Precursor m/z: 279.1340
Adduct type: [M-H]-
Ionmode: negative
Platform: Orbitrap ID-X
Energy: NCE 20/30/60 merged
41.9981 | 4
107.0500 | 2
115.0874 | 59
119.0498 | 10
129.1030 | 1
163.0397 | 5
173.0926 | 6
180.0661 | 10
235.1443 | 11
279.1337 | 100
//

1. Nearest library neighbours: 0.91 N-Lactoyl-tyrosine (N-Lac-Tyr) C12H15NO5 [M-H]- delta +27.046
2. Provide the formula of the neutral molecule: C14H20N2O4
3. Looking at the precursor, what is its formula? C14H19N2O4-
4. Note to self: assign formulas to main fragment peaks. 235.1443 C13H19N2O2-, 180.0661 C9H10NO3-, 173.0926 C7H13N2O3-, 119.0498 C8H7O-, 115.0874 C5H11N2O-
5. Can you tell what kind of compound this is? Amino acids, peptides, and analogues
6. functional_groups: carboxylic acid; amide; phenol; primary amine; benzene ring
7. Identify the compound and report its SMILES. CC(C)C(N)C(=O)NC(Cc1ccc(O)cc1)C(=O)O
8. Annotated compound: Val-Tyr
